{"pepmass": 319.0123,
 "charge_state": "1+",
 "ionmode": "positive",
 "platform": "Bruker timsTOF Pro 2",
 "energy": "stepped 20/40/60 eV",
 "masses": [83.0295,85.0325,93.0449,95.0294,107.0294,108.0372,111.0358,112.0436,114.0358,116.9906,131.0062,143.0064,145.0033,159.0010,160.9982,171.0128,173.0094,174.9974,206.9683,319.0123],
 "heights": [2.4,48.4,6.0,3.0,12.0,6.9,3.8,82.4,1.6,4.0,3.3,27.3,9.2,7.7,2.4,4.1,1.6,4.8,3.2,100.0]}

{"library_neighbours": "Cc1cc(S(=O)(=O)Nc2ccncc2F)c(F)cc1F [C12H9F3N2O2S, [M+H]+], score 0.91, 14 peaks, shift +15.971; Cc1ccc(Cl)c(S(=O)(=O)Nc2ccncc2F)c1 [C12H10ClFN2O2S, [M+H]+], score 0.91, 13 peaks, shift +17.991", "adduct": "[M+H]+", "formula": "C12H9ClF2N2O2S", "precursor_ion": "C12H10ClF2N2O2S+", "fragments": "143.0064 C7H5ClF+; 108.0372 C7H5F+; 107.0294 C7H4F+", "smiles": "Cc1cc(S(=O)(=O)Nc2ccncc2F)c(Cl)cc1F"}
